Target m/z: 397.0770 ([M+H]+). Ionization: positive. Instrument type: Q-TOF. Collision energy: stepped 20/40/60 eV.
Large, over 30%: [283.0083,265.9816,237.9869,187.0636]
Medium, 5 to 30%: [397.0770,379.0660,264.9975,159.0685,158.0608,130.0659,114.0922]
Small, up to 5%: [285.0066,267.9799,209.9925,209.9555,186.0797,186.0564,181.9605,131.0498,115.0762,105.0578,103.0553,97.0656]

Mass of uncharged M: 396.0685. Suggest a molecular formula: C17H21BrN2O4. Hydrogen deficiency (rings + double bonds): 8. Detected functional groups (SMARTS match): carboxylic acid, amide, lactam, benzene ring, aryl bromide. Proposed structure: CC(C)(CCC(=O)O)NC(=O)C1CCN(c2ccccc2Br)C1=O.
